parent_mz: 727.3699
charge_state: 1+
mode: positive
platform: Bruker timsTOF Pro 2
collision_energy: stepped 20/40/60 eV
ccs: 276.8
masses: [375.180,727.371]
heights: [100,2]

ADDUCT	[2M+Na]+
NEUTRAL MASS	352.1899
FORMULA	C20H24N4O2
